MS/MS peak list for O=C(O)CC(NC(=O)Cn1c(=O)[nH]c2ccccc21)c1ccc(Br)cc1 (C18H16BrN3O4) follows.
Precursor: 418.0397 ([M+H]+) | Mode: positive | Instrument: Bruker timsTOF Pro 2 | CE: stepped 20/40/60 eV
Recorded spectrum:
| m/z | Relative intensity | annotation |
| ----- | ----- | ----- |
| 77.039 | 74 | C6H5+ |
| 102.047 | 50 | C8H6+ |
| 119.061 | 207 | C7H7N2+ |
| 147.056 | 999 | C8H7N2O+ |
| 156.966 | 69 | C6H6Br+ |
| 175.051 | 376 | C9H7N2O2+ |
| 183.976 | 115 | C7H7BrN+ |
| 184.960 | 185 |  |
| 192.078 | 307 | C9H10N3O2+ |
| 208.960 | 127 | C9H6BrO+ |
| 358.018 | 74 | C16H13BrN3O2+ |
Collision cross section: 193.2
